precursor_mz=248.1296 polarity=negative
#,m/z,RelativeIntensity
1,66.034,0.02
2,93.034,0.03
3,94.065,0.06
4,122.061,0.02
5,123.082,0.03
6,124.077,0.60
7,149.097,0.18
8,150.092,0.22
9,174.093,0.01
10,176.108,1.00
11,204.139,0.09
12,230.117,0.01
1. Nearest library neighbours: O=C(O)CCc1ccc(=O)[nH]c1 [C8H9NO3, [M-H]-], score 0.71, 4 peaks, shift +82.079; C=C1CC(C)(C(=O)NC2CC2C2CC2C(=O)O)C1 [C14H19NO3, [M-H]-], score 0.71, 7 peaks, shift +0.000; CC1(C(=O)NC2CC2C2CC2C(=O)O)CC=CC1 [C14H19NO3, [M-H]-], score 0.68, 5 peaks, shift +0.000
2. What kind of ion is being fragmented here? [M-H]-
3. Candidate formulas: C14H19NO3 (+1.5 ppm), C11H20FNO4 (-3.1 ppm), C9H20ClN5O (+5.0 ppm); 8 CHNOPSFCl formulas within 10 ppm
4. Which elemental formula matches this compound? C14H19NO3
5. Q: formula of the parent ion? C14H18NO3-
6. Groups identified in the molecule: carboxylic acid, amide
7. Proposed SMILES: O=C(O)C1CC1C1CC1NC(=O)C12CCCC1C2
8. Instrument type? Bruker timsTOF Pro 2
9. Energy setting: 40 eV
10. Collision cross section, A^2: 161.1
